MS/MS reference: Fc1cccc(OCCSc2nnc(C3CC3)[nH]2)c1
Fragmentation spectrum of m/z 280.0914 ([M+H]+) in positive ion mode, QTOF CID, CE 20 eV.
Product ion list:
m/z|int|annotation
139.0558|9|C8H8FO+
140.0280|6|C5H6N3S+
141.0389|2|
142.0437|10|C5H8N3S+
168.0595|100|C7H10N3S+
170.0559|6|
280.0918|72|C13H15FN3OS+
Collision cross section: 163.0
